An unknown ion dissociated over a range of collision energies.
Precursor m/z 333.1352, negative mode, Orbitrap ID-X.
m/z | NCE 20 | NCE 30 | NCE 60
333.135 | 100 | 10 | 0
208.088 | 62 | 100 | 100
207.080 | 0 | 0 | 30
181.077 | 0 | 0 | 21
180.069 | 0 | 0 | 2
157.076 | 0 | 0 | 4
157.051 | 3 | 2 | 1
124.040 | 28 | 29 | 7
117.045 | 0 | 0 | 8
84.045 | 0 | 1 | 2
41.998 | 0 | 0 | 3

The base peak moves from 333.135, C19H17N4O2-, at the lowest energy to 208.088, C13H10N3-, at the highest.
- Ionization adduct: [M-H]-
- Composition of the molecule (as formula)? C19H18N4O2
- Inferred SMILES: O=C(CNC(=O)C1CC1)Nc1ccc(-n2cnc3ccccc32)cc1
